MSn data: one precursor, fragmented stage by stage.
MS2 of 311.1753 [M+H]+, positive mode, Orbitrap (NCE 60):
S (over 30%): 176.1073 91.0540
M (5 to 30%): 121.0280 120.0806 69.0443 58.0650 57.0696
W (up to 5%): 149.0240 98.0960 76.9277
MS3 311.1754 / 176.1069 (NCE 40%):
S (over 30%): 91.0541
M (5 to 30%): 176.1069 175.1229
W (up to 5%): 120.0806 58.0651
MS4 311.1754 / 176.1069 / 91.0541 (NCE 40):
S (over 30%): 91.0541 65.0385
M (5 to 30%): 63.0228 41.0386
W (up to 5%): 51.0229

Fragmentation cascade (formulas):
C19H23N2O2+, minus C8H9NO gives C11H14NO+, minus C4H7NO gives C7H7+
FORMULA: C19H22N2O2
SMILES: O=C(Cc1ccccc1)NCCCNC(=O)Cc1ccccc1
